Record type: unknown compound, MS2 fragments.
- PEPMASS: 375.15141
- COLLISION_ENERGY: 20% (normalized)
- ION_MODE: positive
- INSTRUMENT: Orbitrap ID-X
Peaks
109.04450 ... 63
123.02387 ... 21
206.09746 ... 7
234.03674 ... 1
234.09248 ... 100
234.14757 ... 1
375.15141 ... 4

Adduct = [M+H]+
Formula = C20H20F2N2O3
Smiles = O=C(NOCc1ccc(F)cc1)C1CCCN(C(=O)c2ccc(F)cc2)C1
